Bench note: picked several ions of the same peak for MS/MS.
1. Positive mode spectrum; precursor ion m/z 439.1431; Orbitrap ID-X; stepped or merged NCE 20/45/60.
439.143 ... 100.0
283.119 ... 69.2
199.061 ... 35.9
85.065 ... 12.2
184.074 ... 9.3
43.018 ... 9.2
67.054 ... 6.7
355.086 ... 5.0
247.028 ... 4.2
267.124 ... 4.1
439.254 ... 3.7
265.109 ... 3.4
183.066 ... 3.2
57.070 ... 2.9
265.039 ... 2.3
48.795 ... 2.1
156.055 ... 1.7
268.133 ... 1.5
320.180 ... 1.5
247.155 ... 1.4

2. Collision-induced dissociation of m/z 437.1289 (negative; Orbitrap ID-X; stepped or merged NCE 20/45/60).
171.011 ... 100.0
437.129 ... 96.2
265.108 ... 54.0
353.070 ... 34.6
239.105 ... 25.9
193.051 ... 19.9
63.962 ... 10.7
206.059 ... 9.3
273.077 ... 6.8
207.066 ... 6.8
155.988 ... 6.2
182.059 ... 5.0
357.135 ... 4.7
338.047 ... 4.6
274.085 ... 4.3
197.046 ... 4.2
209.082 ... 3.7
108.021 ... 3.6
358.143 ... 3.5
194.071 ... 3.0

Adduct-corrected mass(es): 438.1358 from 439.1431 as [M+H]+, 438.1362 from 437.1289 as [M-H]-.
Q: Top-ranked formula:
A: C22H22N4O4S
Q: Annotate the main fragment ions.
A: from the [M+H]+ precursor, 355.086 C17H15N4O3S+, 247.028 C10H7N4O2S+, 85.065 C5H9O+, 67.054 C5H7+, 43.018 C2H3O+
Q: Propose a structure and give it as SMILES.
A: COc1ccc(S(=O)(=O)c2c(N)n(CC3CCCO3)c3nc4ccccc4nc23)cc1
